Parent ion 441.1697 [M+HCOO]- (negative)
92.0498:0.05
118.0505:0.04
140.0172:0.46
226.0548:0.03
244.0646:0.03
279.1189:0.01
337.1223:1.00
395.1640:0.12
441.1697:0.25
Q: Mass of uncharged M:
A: 396.1719
Q: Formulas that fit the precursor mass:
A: C19H28N2O5S (-1.0 ppm), C27H24O3 (-2.6 ppm), C12H28ClF3N6OS (+7.3 ppm), C14H28N4O7S (+9.2 ppm); 112 CHNOPSFCl formulas within 10 ppm
Q: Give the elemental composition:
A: C19H28N2O5S
Q: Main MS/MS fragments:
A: 395.1640 C19H27N2O5S-, 337.1223 C16H21N2O4S-, 140.0172 C6H6NOS-, 118.0505 C4H8NO3-, 92.0498 C6H6N-
Q: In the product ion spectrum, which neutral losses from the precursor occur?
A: CH2O2 (formic acid from the adduct) to 395.1640
Q: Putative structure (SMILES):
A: CC(C)(O)C(O)C(=O)N1CCOC2(CCS(=O)(=Nc3ccccc3)CC2)C1
Q: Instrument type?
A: Bruker timsTOF Pro 2
Q: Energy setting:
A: 20 eV
Q: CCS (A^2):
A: 200.9
